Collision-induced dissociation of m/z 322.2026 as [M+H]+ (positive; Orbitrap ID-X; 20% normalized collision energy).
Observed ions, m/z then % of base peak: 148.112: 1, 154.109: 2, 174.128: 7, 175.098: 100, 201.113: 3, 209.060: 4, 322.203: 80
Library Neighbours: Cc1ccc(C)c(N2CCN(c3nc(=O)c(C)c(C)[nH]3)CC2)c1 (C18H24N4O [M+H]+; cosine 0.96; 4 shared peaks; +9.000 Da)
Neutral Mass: 321.1953
Formula: C19H23N5
Groups: tertiary amine; benzene ring; piperazine; pyrazole
Smiles: Cc1cc2c(N3CCN(CCc4ccccc4)CC3)nccn2n1
Name: 1-{2-methylpyrazolo[1,5-a]pyrazin-4-yl}-4-(2-phenylethyl)piperazine
